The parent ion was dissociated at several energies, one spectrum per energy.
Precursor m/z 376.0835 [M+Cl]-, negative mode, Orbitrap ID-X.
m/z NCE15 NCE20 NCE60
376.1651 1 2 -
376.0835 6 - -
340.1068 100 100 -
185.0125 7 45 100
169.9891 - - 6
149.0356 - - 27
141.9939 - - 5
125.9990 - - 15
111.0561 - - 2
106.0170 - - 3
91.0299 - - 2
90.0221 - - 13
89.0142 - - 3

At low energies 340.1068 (C15H19ClN3O4-) dominates the spectrum; 185.0125 (C7H6ClN2O2-) does so at high energies.
{"formula": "C15H20ClN3O4", "smiles": "COC(=O)c1ncc(NC(=O)NCC2CCCC(C)O2)cc1Cl"}
